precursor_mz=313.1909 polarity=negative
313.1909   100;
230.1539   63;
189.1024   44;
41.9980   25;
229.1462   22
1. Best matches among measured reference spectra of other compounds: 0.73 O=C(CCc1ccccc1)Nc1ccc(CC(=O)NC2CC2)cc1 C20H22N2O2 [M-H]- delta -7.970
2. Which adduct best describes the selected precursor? [M-H]-
3. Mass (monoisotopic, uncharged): 314.1994
4. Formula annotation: C19H26N2O2
5. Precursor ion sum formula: C19H25N2O2-
6. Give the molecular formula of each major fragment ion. 230.1539 C15H20NO-, 189.1024 C11H13N2O-, 41.9980 CNO-
7. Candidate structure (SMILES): O=C(CCC1CCCC1)Nc1ccc(CC(=O)NC2CC2)cc1
8. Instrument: Orbitrap ID-X
9. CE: 45% (normalized)
